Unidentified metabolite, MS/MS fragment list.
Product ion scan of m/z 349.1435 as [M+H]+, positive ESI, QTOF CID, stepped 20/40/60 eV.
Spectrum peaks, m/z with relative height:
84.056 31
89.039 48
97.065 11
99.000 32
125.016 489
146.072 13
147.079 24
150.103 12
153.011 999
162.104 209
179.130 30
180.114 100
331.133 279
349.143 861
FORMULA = C17H21ClN4O2
GROUPS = amide, alcohol, benzene ring, aryl chloride
NAME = 4-chloro-N-{[(1R,2R,4S)-2-hydroxy-4-(4-methyl-4H-1,2,4-triazol-3-yl)cyclopentyl]methyl}-2-methylbenzamide
SMILES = Cc1cc(Cl)ccc1C(=O)NCC1CC(c2nncn2C)CC1O
